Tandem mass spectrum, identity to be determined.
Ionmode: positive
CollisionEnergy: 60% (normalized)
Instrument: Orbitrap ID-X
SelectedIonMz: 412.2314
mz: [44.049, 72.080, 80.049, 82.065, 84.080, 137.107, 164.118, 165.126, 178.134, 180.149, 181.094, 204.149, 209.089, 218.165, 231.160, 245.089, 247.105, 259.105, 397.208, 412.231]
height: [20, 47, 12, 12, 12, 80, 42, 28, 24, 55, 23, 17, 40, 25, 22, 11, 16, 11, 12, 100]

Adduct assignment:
[M+H]+
Give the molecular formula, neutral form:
C20H28F3N5O
2D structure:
CC(C)(C)c1ccc(N2CC3CN(C4CCN(CC(F)(F)F)C4=O)CC3C2)nn1
